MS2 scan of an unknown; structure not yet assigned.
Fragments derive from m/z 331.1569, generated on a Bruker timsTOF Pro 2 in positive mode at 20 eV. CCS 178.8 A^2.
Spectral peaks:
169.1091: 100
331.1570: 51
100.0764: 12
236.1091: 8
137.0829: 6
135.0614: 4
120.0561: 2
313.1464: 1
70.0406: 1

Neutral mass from [M+H]+: 331.1569 - 1.0073 = 330.1496 Da.
formula_candidates=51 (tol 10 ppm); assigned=C17H19FN4O2; error=+1.3 ppm; rdbe=10
So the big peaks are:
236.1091 C13H15FNO2+, loss of C4H5N3
135.0614 C9H8F+, loss of C8H12N4O2
100.0764 C5H10NO+, loss of C12H10FN3O
Candidate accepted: COC1CC(c2ncn[nH]2)N(C(=O)CC=Cc2ccccc2F)C1, C17H19FN4O2.
